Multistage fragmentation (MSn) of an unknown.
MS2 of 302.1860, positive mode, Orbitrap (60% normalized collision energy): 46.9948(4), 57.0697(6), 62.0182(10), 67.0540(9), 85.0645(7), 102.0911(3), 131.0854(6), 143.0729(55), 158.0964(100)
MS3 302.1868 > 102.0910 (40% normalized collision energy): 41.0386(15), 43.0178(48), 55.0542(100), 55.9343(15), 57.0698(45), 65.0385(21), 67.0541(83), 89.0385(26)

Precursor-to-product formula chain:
C17H24N3O2+ -(C12H12N2O)-> C5H12NO+
Anyone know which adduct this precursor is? [M+H]+
Formula: C17H23N3O2
Structure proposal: Cc1cccc2[nH]cc(CCNC(=O)NC3CCOCC3)c12
